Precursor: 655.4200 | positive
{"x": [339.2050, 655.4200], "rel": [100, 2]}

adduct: [2M+Na]+
neutral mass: 316.2151
formula: C19H28N2O2
fragments: 339.2050 C19H28N2NaO2+
rdbe: 7
instrument: Bruker timsTOF Pro 2
collision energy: 20 eV
ccs: 253.4
